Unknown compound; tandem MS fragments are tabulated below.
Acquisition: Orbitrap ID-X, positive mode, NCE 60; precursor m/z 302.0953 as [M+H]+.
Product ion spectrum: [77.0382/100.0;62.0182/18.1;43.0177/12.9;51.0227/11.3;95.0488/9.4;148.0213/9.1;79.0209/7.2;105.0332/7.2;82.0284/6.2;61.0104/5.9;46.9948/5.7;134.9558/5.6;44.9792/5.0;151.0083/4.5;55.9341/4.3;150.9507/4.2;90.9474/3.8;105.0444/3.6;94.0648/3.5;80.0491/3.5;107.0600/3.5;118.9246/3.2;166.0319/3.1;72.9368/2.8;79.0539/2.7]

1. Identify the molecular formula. C15H15N3O2S
2. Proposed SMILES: CSc1ccccc1NC(=O)c1cc2c(nn1)CCOC2
3. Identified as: N-[2-(methylsulfanyl)phenyl]-5H,7H,8H-pyrano[4,3-c]pyridazine-3-carboxamide
